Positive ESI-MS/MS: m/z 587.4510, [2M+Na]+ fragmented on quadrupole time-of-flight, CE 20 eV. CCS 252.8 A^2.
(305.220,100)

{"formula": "C16H30N2O2", "fragments": "305.220 C16H30N2NaO2+"}
